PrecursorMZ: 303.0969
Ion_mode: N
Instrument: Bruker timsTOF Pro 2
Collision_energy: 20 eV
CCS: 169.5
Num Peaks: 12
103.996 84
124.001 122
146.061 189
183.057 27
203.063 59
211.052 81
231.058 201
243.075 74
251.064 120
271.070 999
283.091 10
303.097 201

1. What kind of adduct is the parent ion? [M-H]-
2. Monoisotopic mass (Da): 304.1035
3. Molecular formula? C13H15F3N2O3
4. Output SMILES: COC(=O)CNc1cc(C(=O)NCC(F)(F)F)ccc1C
